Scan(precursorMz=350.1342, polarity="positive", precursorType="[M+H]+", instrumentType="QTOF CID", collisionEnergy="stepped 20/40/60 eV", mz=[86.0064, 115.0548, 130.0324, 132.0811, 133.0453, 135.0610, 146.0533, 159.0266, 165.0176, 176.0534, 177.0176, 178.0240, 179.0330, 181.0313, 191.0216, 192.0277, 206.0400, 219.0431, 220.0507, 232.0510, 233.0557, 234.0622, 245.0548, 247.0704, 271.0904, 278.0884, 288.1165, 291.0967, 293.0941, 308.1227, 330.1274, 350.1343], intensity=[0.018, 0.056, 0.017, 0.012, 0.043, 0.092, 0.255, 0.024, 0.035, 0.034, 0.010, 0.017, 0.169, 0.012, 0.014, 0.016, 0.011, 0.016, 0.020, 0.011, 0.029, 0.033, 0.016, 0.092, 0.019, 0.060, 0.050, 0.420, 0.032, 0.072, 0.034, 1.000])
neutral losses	FH (hydrogen fluoride) to 330.1274, C2H2O (ketene) to 308.1227
formula	C17H20FN3O2S
smiles	CC(=O)NCCc1ccc(-c2csc(N3CCOCC3)n2)cc1F
